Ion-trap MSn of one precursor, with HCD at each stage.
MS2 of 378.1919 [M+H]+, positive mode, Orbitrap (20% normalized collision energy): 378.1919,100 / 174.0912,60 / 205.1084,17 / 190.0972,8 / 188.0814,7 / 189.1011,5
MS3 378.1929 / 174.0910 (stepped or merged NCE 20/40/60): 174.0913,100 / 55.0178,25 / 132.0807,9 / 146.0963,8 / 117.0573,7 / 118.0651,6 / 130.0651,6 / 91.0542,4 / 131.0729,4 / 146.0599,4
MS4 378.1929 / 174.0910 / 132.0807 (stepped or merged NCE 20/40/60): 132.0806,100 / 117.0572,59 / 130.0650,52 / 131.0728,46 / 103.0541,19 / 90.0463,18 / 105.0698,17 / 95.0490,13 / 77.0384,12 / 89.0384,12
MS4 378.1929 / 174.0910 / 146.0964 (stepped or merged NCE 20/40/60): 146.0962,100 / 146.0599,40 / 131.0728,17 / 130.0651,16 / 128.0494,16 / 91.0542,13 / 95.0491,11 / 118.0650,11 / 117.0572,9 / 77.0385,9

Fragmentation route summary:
C21H24N5O2+, minus C10H12N4O gives C11H12NO+, minus C2H2O gives C9H10N+
C21H24N5O2+, minus C10H12N4O gives C11H12NO+, minus CO gives C10H12N+
Question: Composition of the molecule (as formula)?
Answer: C21H23N5O2
Question: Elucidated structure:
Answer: Cc1nc2c(cc1C(=O)NC(C)c1ccc3c(c1)CCC(=O)N3)c(C)nn2C
